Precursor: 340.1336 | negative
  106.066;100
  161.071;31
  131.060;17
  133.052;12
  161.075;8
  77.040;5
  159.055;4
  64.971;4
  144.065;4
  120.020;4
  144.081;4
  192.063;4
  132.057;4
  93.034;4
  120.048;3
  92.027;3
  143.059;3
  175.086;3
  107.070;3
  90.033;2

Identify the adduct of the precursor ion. [M-H]-
Theoretical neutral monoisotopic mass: 341.1409
Determine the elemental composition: C15H23N3O4S
Note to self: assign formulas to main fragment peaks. 161.071 C9H9N2O-, 131.060 C8H7N2-, 106.066 C7H8N-
Give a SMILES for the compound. CNS(=O)(=O)c1ccc(C(=O)NCCN2CCOC(C)C2)cc1
MS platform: Bruker timsTOF Pro 2
Energy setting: 60 eV
Collision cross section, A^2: 194.1
